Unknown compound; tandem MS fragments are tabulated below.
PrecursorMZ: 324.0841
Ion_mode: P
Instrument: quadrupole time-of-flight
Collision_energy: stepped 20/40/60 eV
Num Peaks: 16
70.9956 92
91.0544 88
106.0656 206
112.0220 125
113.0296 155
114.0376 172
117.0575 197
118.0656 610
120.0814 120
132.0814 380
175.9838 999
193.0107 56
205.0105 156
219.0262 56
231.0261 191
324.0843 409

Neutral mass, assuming [M+H]+: 324.0841 - 1.0073 = 323.0768 Da.
Accurate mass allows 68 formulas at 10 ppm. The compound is C14H17N3O2S2 (+1.9 ppm, 8 rings plus double bonds).
Peak-by-peak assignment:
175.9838 C5H6NO2S2+, loss of C9H12N2
132.0814 C9H10N+, loss of C5H8N2O2S2
118.0656 C8H8N+, loss of C6H10N2O2S2
117.0575 C8H7N+, loss of C6H11N2O2S2
106.0656 C7H8N+, loss of C7H10N2O2S2
Annotated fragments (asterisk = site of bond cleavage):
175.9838 *S(=O)(=O)c1sc(C)nc1C
132.0814 *CC(C*)Nc1ccccc1
106.0656 *C(*)Nc1ccccc1
Output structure Cc1nc(C)c(S(=O)(=O)N2CC(Nc3ccccc3)C2)s1, formula C14H17N3O2S2.
